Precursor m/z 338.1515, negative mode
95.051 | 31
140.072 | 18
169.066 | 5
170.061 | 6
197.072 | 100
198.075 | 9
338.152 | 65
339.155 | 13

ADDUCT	[M-H]-
FORMULA	C19H21N3O3
FRAGMENTS	197.072 C12H9N2O-; 170.061 C11H8NO-; 140.072 C7H10NO2-; 95.051 C6H7O-
SMILES	O=C(NCC1CCCC1O)c1oc2ccccc2c1Cn1cccn1
NAME	N-{[(1S,2R)-2-hydroxycyclopentyl]methyl}-3-[(1H-pyrazol-1-yl)methyl]-1-benzofuran-2-carboxamide
INSTRUMENT	Bruker timsTOF Pro 2
COLLISION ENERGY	20 eV
CCS	186.1
